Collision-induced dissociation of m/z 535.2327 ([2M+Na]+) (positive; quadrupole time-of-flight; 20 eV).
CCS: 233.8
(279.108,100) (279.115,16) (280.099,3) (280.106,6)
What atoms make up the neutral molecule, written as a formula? C15H16N2O2
Precursor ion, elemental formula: C30H32N4NaO4+
